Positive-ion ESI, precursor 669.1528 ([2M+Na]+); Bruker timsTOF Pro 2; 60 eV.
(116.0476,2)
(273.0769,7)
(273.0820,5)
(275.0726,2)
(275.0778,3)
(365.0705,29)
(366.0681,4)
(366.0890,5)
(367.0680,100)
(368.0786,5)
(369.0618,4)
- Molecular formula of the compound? C13H16F3NO3S
- Sum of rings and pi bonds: 5
- Please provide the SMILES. C1COCCC1CNS(=O)(=O)c1ccccc1C(F)(F)F
